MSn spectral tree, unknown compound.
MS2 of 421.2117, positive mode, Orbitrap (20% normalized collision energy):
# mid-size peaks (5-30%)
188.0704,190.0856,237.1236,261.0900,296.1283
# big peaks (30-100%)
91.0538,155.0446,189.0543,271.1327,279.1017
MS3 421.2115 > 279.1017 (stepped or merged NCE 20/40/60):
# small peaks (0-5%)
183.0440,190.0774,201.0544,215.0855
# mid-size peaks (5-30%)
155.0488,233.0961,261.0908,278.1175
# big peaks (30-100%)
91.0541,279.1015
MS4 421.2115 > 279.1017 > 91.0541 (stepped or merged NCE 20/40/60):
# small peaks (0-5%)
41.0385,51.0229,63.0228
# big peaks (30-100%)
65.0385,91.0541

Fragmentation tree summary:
C25H29N2O4+ -(C7H14N2O)-> C18H15O3+ -(C11H8O3)-> C7H7+
1. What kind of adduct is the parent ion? [M+H]+
2. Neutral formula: C25H28N2O4
3. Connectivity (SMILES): CC1=C(C(=O)OC2CCCC2C)C(c2ccccc2OCc2ccccc2)NC(=O)N1
